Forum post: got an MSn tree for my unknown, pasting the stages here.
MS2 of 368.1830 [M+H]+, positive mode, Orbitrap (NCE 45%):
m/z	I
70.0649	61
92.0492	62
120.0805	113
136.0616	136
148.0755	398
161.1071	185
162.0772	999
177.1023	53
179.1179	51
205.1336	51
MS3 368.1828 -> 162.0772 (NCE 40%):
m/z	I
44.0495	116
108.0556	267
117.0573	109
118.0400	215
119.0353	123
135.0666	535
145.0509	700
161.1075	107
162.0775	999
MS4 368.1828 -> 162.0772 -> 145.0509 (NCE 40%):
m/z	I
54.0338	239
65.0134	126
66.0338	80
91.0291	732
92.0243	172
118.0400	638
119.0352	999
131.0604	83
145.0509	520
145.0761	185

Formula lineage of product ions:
C18H22N7O2+ -(C11H14N2O2)-> C7H8N5+ -(H3N)-> C7H5N4+
1. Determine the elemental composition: C18H21N7O2
2. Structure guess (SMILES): O=C(C(C)n1cnc2c(N)ncnc21)N(C)C1CCOC1c1cccnc1
